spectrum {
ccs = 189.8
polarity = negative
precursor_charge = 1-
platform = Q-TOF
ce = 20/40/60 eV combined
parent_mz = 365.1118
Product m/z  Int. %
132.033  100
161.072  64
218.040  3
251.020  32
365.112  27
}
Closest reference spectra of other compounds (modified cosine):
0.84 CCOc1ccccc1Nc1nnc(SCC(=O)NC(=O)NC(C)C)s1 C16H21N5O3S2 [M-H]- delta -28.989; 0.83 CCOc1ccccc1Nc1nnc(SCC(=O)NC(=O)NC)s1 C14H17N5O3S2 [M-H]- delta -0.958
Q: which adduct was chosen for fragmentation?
[M-H]-
Which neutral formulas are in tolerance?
C16H22N4O2S2 (+1.8 ppm), C13H21ClF2N6S (-3.9 ppm), C15H21ClF2N2O4 (+9.0 ppm); 118 CHNOPSFCl formulas within 10 ppm
Neutral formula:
C16H22N4O2S2
What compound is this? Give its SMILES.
CC(C)(C)NC(=O)CSc1nnc(Nc2ccccc2OCC)s1
